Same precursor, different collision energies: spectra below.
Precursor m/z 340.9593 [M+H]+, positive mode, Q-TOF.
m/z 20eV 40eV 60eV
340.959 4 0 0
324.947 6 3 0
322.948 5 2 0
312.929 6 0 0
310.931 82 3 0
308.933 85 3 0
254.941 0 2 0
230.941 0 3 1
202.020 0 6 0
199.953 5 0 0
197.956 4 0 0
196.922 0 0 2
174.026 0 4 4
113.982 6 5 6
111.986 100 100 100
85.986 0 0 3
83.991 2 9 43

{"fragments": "308.933 C11H6BrN2O2S+; 111.986 C4H2NOS+; 83.991 C3H2NS+", "formula": "C12H9BrN2O3S", "smiles": "COC(=O)c1cc(NC(=O)c2cscn2)ccc1Br"}
